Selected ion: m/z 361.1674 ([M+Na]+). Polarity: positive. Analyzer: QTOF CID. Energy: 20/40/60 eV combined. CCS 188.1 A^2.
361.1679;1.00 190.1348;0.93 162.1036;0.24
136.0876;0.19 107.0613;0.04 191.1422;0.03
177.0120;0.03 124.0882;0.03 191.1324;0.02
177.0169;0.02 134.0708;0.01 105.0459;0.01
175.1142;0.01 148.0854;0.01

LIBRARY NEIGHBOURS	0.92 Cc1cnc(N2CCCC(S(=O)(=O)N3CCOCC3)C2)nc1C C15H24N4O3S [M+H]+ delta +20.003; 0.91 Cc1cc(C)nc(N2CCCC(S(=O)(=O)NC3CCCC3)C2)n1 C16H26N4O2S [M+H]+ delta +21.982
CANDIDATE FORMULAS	C16H32ClO3P (+1.2 ppm), C16H26N4O2S (+1.6 ppm), C14H28FN2O4P (+3.3 ppm), C13H30N4O2S2 (-8.4 ppm); 36 CHNOPSFCl formulas within 10 ppm
FORMULA	C16H26N4O2S
SMILES	C1CCC(NS(=O)(=O)C2CCCN(c3ncc(C)c(C)n3)C2)C1
NAME	N-cyclopentyl-1-(4,5-dimethylpyrimidin-2-yl)piperidine-3-sulfonamide
